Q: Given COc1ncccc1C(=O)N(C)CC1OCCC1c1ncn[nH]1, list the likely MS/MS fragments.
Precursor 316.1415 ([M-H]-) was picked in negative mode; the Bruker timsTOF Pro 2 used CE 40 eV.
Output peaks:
m/z,Int.,assignment
78.035,602,C5H4N-
93.045,85,C5H5N2-
94.029,155,C5H4NO-
94.040,45,C4H4N3-
107.049,207,
108.041,59,
108.046,375,C6H6NO-
120.056,1000,C6H6N3-
122.072,54,C6H8N3-
133.040,65,C7H5N2O-
135.068,47,C6H7N4-
151.050,329,C7H7N2O2-
161.037,69,C8H5N2O2-
165.065,340,C8H9N2O2-
214.059,63,
239.080,254,
254.106,89,C13H12N5O-
